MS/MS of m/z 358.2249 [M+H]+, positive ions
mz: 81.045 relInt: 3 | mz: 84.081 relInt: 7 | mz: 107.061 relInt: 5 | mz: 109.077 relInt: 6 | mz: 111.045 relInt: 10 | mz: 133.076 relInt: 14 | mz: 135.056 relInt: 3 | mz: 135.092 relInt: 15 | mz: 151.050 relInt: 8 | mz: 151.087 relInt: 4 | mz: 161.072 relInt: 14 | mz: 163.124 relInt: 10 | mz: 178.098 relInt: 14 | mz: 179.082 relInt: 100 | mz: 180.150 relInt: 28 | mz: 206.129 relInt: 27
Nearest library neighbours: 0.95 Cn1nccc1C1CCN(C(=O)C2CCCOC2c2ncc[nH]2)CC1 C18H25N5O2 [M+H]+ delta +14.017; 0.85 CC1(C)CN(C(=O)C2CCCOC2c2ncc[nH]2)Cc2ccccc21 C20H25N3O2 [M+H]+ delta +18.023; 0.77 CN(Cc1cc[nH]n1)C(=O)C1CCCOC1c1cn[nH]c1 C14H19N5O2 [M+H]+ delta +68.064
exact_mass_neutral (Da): 357.2165
Deduce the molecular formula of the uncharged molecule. C19H27N5O2
SMILES: CCn1nccc1C1CCN(C(=O)C2CCCOC2c2ncc[nH]2)CC1
MS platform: Bruker timsTOF Pro 2
Which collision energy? 40 eV
CCS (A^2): 191.8
